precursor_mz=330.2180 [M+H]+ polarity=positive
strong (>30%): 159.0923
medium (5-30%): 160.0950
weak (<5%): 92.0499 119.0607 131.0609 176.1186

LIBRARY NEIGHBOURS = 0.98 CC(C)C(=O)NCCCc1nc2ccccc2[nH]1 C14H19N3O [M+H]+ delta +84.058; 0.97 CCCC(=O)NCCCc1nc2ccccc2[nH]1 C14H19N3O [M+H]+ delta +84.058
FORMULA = C19H27N3O2
SMILES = CCC(NC(=O)CCCC1CCOCC1)c1nc2ccccc2[nH]1
INSTRUMENT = Bruker timsTOF Pro 2
COLLISION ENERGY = 40 eV
CCS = 182.9
